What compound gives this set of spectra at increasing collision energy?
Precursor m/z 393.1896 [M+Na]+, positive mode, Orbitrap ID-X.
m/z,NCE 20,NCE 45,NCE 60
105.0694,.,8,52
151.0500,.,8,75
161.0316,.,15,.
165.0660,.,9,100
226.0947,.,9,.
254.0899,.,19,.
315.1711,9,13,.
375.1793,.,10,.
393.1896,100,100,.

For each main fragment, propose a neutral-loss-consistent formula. 254.0899 C12H13N3NaO2+; 161.0316 C6H6N2NaO2+; 151.0500 C7H7N2O2+. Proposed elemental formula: C20H26N4O3. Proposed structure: Cc1c(NC(=O)CNC(=O)C2CCCCC2)c(=O)n(-c2ccccc2)n1C.
